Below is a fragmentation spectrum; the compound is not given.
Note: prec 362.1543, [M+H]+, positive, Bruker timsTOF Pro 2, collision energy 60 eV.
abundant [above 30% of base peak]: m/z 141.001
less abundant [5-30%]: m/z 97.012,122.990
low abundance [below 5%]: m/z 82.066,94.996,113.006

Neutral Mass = 361.1460
Precursor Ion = C18H24N3O3S+
Fragments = 141.001 C6H5O2S+; 122.990 C6H3OS+; 97.012 C5H5S+; 94.996 C5H3S+
Formula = C18H23N3O3S
Rdbe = 9
Groups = carboxylic acid, tertiary amine, piperidine, thiophene
Smiles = O=C(O)c1cc(CN2CCC(Cc3nc(C4CCC4)no3)CC2)cs1
